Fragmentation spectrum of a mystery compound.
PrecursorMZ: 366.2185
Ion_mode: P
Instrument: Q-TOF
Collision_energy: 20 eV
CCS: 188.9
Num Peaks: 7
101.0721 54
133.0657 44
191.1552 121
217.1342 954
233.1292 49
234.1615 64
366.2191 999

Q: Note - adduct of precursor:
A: [M+H]+
Q: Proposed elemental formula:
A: C22H27N3O2
Q: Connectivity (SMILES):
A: O=C(NCCCN1CCc2ccccc2C1)NC1CCOc2ccccc21
Q: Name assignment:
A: 1-(3,4-dihydro-2H-1-benzopyran-4-yl)-3-[3-(1,2,3,4-tetrahydroisoquinolin-2-yl)propyl]urea
